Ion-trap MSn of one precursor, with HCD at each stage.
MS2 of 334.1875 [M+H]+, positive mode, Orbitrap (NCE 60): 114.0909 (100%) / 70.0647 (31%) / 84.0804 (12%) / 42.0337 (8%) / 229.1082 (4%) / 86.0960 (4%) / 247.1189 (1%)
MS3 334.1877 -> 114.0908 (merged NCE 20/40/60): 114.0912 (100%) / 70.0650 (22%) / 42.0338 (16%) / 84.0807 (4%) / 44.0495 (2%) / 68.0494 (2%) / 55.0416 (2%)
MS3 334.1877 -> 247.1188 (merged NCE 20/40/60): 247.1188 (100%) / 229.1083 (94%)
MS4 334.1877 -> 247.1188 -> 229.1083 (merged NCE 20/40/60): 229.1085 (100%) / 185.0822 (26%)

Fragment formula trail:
C16H24N5O3+ -(C10H12N4O2)-> C6H12NO+
C16H24N5O3+ -(C4H9NO)-> C12H15N4O2+ -(H2O)-> C12H13N4O+
MolecularFormula: C16H23N5O3. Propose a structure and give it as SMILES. Cc1cnc2c(c1NCCN1CCOCC1)c(=O)n(C)c(=O)n2C.
